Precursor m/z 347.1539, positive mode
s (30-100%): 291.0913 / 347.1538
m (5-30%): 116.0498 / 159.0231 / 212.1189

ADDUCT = [M+H]+
FORMULA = C17H22N4O2S
NEUTRAL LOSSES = C4H8 (butene) to 291.0913
SMILES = Cc1nn(Cc2cccc(C#N)c2)c(C)c1S(=O)(=O)NC(C)(C)C
INSTRUMENT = Bruker timsTOF Pro 2
COLLISION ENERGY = 20 eV
CCS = 186.2
